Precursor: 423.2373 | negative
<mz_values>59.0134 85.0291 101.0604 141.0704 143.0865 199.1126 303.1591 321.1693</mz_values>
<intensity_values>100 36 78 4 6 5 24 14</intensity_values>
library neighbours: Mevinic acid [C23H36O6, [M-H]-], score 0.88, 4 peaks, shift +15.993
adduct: [M-H]-
formula: C23H36O7
fragments: 321.1693 C18H25O5-; 303.1591 C18H23O4-; 101.0604 C5H9O2-; 85.0291 C4H5O2-; 59.0134 C2H3O2-
diagnostic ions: 59.0134 = acetate or sugar cross-ring ion
class: Medium-chain hydroxy acids and derivatives
smiles: CCC(C)C(=O)OC1CC(O)C=C2C=CC(C)C(CCC(O)CC(O)CC(=O)O)C21
name: pravastatin
main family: Trichocomaceae
instrument: Orbitrap ID-X
collision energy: NCE 30
